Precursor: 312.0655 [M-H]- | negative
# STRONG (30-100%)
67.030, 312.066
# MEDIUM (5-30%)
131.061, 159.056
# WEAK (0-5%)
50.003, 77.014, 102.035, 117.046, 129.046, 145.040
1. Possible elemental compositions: C10H17FNO7P (+0.4 ppm), C15H12ClN5O (-0.8 ppm), C11H18F2NO3PS (+4.7 ppm); 29 CHNOPSFCl formulas within 5 ppm
2. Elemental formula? C15H12ClN5O
3. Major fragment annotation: 67.030 C3H3N2-
4. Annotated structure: Cc1c(Cl)cccc1NC(=O)c1ccc(-n2ccnc2)nn1
5. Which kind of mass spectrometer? Orbitrap ID-X, MSn scans merged into one pseudo-MS2
6. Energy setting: merged NCE 20/30/40/60
